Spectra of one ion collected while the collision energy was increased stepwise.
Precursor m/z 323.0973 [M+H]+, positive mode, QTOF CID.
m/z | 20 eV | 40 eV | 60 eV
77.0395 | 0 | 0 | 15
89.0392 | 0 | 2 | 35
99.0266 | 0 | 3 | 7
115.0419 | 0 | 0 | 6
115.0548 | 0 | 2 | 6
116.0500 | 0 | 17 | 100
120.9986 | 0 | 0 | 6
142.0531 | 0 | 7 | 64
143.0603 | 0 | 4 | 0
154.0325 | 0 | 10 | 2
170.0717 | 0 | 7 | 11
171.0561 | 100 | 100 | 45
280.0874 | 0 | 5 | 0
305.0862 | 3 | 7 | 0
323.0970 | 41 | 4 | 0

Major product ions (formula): 171.0561 C10H7N2O+; 170.0717 C10H8N3+; 142.0531 C9H6N2+; 77.0395 C6H5+
Which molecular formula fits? C17H14N4OS
What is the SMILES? CCc1cc(C#N)c(NC(=O)c2ccn(-c3ccccc3)n2)s1
What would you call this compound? N-(3-cyano-5-ethylthiophen-2-yl)-1-phenyl-1H-pyrazole-3-carboxamide
